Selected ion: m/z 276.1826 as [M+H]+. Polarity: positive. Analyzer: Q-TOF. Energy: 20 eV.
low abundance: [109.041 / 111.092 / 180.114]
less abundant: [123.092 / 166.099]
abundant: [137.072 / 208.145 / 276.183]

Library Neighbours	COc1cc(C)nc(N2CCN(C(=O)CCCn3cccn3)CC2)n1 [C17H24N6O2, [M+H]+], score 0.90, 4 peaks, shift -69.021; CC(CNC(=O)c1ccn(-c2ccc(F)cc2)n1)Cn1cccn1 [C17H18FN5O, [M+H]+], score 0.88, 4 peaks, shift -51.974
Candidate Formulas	C11H22FN5O2 (-1.6 ppm), C14H21N5O (+2.6 ppm), C12H26N3O2P (-3.4 ppm), C9H21F4N5 (+7.3 ppm), C13H25NO5 (+7.5 ppm); 8 CHNOPSFCl formulas within 10 ppm
Formula	C14H21N5O
Fragments	208.145 C11H18N3O+, 166.099 C8H12N3O+, 137.072 C7H9N2O+, 123.092 C7H11N2+, 111.092 C6H11N2+
Smiles	CCn1nc(C)cc1C(=O)NCC(C)Cn1cccn1
